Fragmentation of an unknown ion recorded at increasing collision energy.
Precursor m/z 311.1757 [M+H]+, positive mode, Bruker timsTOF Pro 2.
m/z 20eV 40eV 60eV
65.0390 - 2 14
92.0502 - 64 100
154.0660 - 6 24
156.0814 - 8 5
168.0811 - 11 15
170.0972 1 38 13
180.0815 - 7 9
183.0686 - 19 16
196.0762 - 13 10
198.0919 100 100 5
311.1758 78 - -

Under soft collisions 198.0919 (C13H12NO+) leads; under hard collisions 92.0502 (C6H6N+) leads.
FRAGMENTS: 198.0919 C13H12NO+, 196.0762 C13H10NO+, 183.0686 C12H9NO+, 170.0972 C12H12N+, 168.0811 C12H10N+, 154.0660 C11H8N+, 92.0502 C6H6N+, 65.0390 C5H5+
FORMULA: C19H22N2O2
SMILES: OCC1C2CN(Cc3ccccc3OCc3ccccn3)CC12
